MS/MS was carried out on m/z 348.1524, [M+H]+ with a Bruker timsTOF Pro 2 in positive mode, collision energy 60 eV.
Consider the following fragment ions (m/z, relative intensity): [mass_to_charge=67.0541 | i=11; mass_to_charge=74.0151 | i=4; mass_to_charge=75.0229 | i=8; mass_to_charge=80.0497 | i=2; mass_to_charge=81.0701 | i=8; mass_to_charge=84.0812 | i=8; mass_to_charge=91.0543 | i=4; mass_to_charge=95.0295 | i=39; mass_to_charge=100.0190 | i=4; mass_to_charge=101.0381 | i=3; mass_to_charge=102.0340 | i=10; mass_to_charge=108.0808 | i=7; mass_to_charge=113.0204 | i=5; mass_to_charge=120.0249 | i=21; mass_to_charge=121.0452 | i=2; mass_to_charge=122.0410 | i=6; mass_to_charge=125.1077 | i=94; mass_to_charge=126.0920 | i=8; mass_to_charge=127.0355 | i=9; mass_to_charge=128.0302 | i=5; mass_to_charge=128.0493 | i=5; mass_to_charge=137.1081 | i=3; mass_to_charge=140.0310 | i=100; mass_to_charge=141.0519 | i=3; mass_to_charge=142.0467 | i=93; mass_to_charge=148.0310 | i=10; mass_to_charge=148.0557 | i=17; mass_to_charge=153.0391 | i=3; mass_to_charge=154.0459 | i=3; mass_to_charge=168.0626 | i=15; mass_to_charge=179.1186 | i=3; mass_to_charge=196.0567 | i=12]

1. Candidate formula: C18H19F2N3O2
2. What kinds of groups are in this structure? lactam, benzene ring, aryl fluoride
3. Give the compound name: 4-[3-(cyclopentylmethyl)-1,2,4-oxadiazol-5-yl]-1-(2,6-difluorophenyl)pyrrolidin-2-one
4. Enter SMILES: O=C1CC(c2nc(CC3CCCC3)no2)CN1c1c(F)cccc1F
